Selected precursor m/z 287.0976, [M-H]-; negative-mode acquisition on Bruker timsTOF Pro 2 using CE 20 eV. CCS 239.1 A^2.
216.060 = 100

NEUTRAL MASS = 288.1045
FORMULA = C14H16N4OS
PRECURSOR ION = C14H15N4OS-
SMILES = NC(=O)CCSc1n[nH]c(-c2ccc3c(c2)CCC3)n1
NAME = 3-{[5-(2,3-dihydro-1H-inden-5-yl)-1H-1,2,4-triazol-3-yl]sulfanyl}propanamide
